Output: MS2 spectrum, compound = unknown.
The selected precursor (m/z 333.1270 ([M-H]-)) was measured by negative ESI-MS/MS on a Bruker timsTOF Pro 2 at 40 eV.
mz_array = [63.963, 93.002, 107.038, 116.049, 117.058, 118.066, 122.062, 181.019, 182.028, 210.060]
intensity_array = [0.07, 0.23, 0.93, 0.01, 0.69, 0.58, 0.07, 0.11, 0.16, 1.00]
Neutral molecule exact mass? 334.1351. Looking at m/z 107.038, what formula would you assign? C6H5NO-. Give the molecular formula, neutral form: C17H22N2O3S. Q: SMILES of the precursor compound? CCS(=O)(=O)Nc1ccc(C(C)Nc2ccccc2OC)cc1. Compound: N-(4-{1-[(2-methoxyphenyl)amino]ethyl}phenyl)ethane-1-sulfonamide.
